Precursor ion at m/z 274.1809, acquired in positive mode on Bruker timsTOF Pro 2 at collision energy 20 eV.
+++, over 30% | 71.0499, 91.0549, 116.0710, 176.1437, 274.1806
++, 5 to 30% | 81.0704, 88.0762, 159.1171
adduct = [M+H]+
neutral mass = 273.1729
precursor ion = C17H24NO2+
fragments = 176.1437 C12H18N+; 159.1171 C12H15+; 116.0710 C5H10NO2+; 91.0549 C7H7+; 88.0762 C4H10NO+; 81.0704 C6H9+; 71.0499 C4H7O+
diagnostic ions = 91.0549 = benzyl/tropylium
formula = C17H23NO2
rdbe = 7
groups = amide, benzene ring
smiles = O=C(NC1CCC(Cc2ccccc2)C1)C1CCCO1
